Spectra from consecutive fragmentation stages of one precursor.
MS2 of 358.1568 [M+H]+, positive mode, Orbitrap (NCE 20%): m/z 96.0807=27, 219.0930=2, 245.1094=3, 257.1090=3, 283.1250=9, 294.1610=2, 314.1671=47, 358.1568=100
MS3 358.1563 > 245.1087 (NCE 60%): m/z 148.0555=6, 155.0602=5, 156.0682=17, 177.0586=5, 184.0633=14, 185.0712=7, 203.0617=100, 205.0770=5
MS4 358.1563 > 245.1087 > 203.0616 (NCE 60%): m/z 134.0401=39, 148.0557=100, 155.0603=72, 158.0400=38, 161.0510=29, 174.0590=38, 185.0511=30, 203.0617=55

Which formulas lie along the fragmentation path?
C19H21FN3O3+ -(C5H7NO2)-> C14H14FN2O+ -(C3H6)-> C11H8FN2O+
1. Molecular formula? C19H20FN3O3
2. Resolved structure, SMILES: CN1CC2CC1CN2c1cc2c(cc1F)c(=O)c(C(=O)O)cn2C1CC1
3. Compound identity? Danofloxacin
